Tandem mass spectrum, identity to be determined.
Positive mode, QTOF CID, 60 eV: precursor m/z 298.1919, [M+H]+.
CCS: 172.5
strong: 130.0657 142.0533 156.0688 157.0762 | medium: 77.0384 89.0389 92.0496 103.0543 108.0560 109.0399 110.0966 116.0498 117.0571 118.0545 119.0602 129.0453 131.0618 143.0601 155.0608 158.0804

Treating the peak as [M+H]+ leaves a neutral of 298.1919 - 1.0073 = 297.1846 Da.
16 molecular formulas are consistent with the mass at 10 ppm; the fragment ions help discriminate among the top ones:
C18H23N3O +1.7 ppm, 94%
C15H24FN3O2 -2.1 ppm, 34%
C8H21F2N9O +3.1 ppm, 39%
C10H27N5O3S +3.9 ppm, 31%
C11H20FN9 +6.9 ppm, 65%
Final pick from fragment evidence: C18H23N3O, at +1.7 ppm, RDBE 9.
Reading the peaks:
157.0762 C10H9N2+, loss of C8H15NO
156.0688 C10H8N2+, loss of C8H16NO
143.0601 C9H7N2+, loss of C9H17NO
142.0533 C9H6N2+, loss of C9H18NO
131.0618 C8H7N2+, loss of C10H17NO
Fragment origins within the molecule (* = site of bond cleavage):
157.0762 *Cc1nc2ccccc2nc1C
156.0688 *Cc1nc2ccccc2nc1C
143.0601 *c1nc2ccccc2nc1C
142.0533 *c1nc2ccccc2nc1C
Note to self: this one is c1cccc2nc(CN3CCOC4CCCCC43)c(C)nc12, C18H23N3O.
